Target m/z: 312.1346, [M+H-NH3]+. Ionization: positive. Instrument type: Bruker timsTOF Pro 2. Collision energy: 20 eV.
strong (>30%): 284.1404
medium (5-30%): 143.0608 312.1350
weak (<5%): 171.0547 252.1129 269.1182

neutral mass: 328.1535
candidate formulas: C9H22ClFN8O2 (+0.1 ppm), C17H20N4O3 (+1.0 ppm), C14H30ClO4P (-9.6 ppm); 45 CHNOPSFCl formulas within 10 ppm
formula: C17H20N4O3
neutral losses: CO (carbon monoxide) to 284.1404
smiles: COCC1(C(N)=O)CCCN1C(=O)c1cc(-n2cccc2)ccn1
